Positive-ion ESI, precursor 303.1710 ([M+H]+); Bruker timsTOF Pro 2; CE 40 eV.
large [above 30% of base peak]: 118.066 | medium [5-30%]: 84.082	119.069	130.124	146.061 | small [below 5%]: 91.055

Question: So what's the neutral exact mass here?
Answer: 302.1630
Question: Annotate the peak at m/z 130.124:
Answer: C7H16NO+
Question: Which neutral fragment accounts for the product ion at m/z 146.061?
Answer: C8H15NO2
Question: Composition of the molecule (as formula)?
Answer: C17H22N2O3
Question: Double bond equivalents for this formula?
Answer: 8
Question: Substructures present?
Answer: amide; lactam; benzene ring; pyrrolidine
Question: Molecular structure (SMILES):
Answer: CCOCC1CCN(C(=O)CN2C(=O)Cc3ccccc32)C1
Question: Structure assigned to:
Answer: 1-{2-[3-(ethoxymethyl)pyrrolidin-1-yl]-2-oxoethyl}-2,3-dihydro-1H-indol-2-one
